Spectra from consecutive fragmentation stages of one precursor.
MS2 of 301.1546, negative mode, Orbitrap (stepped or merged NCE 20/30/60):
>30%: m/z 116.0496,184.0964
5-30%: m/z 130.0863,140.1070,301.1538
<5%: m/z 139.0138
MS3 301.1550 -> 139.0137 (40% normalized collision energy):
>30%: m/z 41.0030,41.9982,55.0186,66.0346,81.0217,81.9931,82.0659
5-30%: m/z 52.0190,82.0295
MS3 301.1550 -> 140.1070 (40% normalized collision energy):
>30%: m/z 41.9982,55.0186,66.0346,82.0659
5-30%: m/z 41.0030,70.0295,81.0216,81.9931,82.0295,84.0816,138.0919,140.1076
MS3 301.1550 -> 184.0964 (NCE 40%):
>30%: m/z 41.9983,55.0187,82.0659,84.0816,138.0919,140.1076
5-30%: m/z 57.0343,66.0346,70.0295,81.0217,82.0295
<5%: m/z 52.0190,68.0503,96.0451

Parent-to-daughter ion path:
C17H21N2O3- -(C9H7NO2)-> C8H14NO-
1. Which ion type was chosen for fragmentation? [M-H]-
2. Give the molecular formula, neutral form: C17H22N2O3
3. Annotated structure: c1cccc2c1ccn2CCC(=O)NC(CC(C)C)C(=O)O
